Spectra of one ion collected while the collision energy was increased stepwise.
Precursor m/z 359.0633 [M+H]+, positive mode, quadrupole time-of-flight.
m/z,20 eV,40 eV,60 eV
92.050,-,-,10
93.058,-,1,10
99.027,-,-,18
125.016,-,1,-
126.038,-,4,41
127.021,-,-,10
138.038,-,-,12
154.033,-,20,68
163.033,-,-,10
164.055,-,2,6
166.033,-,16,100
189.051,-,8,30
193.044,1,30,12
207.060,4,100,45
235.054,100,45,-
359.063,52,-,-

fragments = 207.060 C10H11N2OS+, 193.044 C9H9N2OS+
formula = C16H14N4O2S2
smiles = Cc1sc2[nH]c(CCc3nc(-c4ccsc4)no3)nc(=O)c2c1C
